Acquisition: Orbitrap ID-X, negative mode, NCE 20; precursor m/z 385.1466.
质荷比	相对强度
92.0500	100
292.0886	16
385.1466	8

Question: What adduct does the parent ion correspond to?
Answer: [M-H]-
Question: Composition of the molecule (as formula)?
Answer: C23H19FN4O
Question: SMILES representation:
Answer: O=C(Cc1cccnc1)NCc1cn(-c2ccccc2)nc1-c1ccc(F)cc1
